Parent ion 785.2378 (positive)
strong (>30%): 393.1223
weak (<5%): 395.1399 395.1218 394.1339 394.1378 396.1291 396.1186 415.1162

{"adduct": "[2M+H]+", "formula": "C17H20N4O5S", "instrument": "Bruker timsTOF Pro 2", "collision_energy": "40 eV", "ccs": "287.1"}
